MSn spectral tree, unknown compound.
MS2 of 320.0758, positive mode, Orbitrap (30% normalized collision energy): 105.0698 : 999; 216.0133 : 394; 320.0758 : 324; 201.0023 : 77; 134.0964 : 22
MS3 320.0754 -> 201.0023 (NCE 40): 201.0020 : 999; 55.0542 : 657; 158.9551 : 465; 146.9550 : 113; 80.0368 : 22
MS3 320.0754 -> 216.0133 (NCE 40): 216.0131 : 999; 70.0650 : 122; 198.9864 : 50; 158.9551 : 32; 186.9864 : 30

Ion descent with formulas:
C15H19BrN3+ -(C8H9N)-> C7H10BrN2+
C15H19BrN3+ -(C8H8)-> C7H11BrN3+
1. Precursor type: [M+H]+
2. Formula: C15H18BrN3
3. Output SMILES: CC(c1ccccc1)N1CC(Cn2cc(Br)cn2)C1
